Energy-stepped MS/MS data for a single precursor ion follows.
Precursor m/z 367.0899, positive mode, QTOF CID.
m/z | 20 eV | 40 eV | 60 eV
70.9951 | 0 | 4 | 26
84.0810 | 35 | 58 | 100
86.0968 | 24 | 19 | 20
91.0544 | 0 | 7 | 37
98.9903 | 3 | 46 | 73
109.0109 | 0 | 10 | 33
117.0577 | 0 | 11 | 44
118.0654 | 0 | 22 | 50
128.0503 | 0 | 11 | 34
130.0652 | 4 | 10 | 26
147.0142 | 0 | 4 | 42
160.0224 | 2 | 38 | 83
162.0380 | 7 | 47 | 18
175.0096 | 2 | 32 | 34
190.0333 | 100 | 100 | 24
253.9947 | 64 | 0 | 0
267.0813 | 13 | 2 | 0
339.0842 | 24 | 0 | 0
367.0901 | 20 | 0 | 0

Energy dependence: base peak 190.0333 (C10H8NOS+) at low CE -> 84.0810 (C5H10N+) at high CE.
ADDUCT	[M+H]+
FORMULA	C15H18N4O3S2
SMILES	Cc1nnsc1C(=O)Nc1ccc(S(=O)(=O)N2CCCCC2)cc1
